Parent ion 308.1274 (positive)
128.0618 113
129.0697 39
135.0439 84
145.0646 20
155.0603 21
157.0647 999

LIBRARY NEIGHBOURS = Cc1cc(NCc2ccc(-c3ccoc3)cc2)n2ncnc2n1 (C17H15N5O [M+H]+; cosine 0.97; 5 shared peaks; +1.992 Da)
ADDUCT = [M+H]+
NEUTRAL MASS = 307.1208
CANDIDATE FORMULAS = C6H20Cl2FN9 (-0.5 ppm), C13H18N5O2P (+1.0 ppm), C19H17NO3 (-2.3 ppm), C12H23ClN3O2P (-4.9 ppm); 20 CHNOPSFCl formulas within 5 ppm
FORMULA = C19H17NO3
DIAGNOSTIC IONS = 135.0439 = methylenedioxybenzyl or methoxybenzoyl
SMILES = COc1ccc(C(=O)NCc2ccc(-c3ccoc3)cc2)cc1
INSTRUMENT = Orbitrap ID-X
COLLISION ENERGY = 60% (normalized)
